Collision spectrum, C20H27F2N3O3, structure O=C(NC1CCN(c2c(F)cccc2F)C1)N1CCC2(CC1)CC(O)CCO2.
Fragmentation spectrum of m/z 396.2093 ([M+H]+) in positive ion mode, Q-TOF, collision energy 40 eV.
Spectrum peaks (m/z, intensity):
82.065 2 C5H8N+
95.049 13 C6H7O+
96.081 9 C6H10N+
98.096 9 C6H12N+
124.076 53 C7H10NO+
140.031 4 C7H4F2N+
142.087 16 C7H12NO2+
143.106 2 C8H15O2+
154.123 4 C9H16NO+
172.134 27 C9H18NO2+
180.063 6 C10H8F2N+
182.078 51 C10H10F2N+
197.053 9 C9H7F2N2O+
225.084 100 C11H11F2N2O+
